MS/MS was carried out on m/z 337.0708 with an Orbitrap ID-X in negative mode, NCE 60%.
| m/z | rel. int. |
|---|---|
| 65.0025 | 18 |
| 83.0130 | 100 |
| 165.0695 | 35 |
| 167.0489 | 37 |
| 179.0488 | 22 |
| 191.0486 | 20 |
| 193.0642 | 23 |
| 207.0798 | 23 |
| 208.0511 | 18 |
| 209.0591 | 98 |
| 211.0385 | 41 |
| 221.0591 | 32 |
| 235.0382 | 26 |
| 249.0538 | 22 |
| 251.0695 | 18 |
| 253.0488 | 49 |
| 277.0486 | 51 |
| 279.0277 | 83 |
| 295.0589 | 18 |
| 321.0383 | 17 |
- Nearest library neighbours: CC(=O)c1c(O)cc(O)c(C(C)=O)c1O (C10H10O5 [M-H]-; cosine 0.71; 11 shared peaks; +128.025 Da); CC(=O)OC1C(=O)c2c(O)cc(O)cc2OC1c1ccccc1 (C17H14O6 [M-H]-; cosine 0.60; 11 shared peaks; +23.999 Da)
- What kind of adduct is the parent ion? [M-H]-
- Neutral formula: C19H14O6
- Fragmentation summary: 279.0277 C16H7O5-, 277.0486 C17H9O4-, 253.0488 C15H9O4-, 211.0385 C13H7O3-, 209.0591 C14H9O2-
- Determine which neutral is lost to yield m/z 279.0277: C3H6O
- What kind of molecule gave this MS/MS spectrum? Neoflavones
- Putative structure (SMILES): c1(C(C)=O)c(O)c(C(C)=O)c(O)c2c(-c3ccccc3)cc(=O)oc12
